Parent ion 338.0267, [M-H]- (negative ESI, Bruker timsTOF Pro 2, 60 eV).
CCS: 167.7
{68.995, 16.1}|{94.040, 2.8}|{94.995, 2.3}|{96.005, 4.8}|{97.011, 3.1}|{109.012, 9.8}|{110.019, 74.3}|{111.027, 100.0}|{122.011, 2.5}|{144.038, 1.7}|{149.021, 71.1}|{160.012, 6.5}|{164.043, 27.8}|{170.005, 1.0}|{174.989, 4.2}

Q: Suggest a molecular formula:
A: C11H12F3N3O2S2
Q: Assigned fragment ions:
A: 164.043 C5H5F3N3-, 111.027 C6H7S-, 68.995 CF3-
Q: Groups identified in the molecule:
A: sulfonamide, thiophene, pyrazole, trifluoromethyl
Q: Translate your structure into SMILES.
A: Cc1cc(S(=O)(=O)Nc2cn(C)nc2C(F)(F)F)c(C)s1
Q: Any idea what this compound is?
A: 2,5-dimethyl-N-[1-methyl-3-(trifluoromethyl)-1H-pyrazol-4-yl]thiophene-3-sulfonamide
